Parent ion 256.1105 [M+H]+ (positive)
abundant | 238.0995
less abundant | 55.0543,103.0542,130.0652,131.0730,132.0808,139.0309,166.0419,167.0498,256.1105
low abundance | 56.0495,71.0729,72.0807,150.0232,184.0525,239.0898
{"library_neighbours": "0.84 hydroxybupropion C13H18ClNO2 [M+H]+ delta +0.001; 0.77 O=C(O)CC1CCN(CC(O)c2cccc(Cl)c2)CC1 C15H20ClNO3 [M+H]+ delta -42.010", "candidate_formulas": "C6H18ClN7S (-0.3 ppm), C9H19FNO4P (-1.4 ppm), C10H19ClFNO3 (-2.1 ppm), C13H18ClNO2 (+2.4 ppm), C12H18NO3P (+3.1 ppm); 8 CHNOPSFCl formulas within 5 ppm", "formula": "C13H18ClNO2", "precursor_ion": "C13H19ClNO2+", "fragments": "238.0995 C13H17ClNO+; 166.0419 C9H9ClN+; 139.0309 C8H8Cl+; 132.0808 C9H10N+; 131.0730 C9H9N+; 130.0652 C9H8N+; 103.0542 C8H7+; 55.0543 C4H7+", "neutral_losses": "H2O (water) to 238.0995", "smiles": "CC1NC(C)(C)COC1(O)c1cccc(Cl)c1", "name": "Radafaxine", "instrument": "Orbitrap ID-X", "collision_energy": "merged NCE 15/20/60"}
